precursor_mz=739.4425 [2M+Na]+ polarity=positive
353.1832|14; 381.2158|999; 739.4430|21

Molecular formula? C21H30N2O3
Note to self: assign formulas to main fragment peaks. 381.2158 C21H30N2NaO3+
Q: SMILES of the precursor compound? C(OC(=O)N1CCCN(C(=O)C2(c3ccccc3)CCC2)CC1)C(C)C
Which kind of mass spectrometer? Bruker timsTOF Pro 2
Collision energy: 20/40/60 eV combined
CCS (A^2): 267.1
